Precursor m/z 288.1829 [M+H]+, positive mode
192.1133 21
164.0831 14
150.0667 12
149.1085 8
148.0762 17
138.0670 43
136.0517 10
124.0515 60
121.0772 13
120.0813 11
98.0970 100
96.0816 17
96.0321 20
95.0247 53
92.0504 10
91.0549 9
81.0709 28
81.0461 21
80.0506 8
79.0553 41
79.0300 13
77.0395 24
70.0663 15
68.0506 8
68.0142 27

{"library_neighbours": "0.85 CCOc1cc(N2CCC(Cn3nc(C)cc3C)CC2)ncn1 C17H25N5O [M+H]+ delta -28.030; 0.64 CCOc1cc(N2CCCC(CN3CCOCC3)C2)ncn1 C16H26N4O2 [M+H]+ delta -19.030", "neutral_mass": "287.1746", "formula": "C15H21N5O", "fragments": "124.0515 C5H6N3O+; 98.0970 C6H12N+; 95.0247 C4H3N2O+", "name": "4-ethoxy-6-{4-[(1H-pyrazol-1-yl)methyl]piperidin-1-yl}pyrimidine", "smiles": "CCOc1cc(N2CCC(Cn3cccn3)CC2)ncn1", "instrument": "Bruker timsTOF Pro 2", "collision_energy": "60 eV", "ccs": "171.1"}
